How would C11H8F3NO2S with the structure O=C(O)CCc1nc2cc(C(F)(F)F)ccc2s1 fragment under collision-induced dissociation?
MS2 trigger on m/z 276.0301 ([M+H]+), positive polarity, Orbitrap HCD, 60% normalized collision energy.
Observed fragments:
mz,intensity
234.019,8
230.024,100
216.009,49
210.018,17
204.009,15
196.002,18
176.998,61
161.029,3
156.992,20
133.026,6
55.018,3
44.979,9
